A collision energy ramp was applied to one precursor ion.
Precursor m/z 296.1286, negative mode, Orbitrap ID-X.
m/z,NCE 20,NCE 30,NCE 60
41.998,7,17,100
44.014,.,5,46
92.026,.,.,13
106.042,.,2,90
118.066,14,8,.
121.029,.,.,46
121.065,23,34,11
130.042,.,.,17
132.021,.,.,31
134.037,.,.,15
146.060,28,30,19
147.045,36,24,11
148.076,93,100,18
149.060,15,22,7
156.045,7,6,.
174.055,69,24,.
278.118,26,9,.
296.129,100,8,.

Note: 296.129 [C18H18NO3-] is the top peak at low CE, replaced by 41.998 [CNO-] once the energy is high.
1. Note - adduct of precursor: [M-H]-
2. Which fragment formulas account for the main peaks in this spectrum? 278.118 C18H16NO2-, 174.055 C10H8NO2-, 149.060 C9H9O2-, 148.076 C9H10NO-, 147.045 C9H7O2-, 146.060 C9H8NO-, 134.037 C8H6O2-, 132.021 C8H4O2-
3. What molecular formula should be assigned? C18H19NO3
4. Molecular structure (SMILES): C1(NC(=O)Cc2cccc(OC)c2)c2ccccc2CC1O
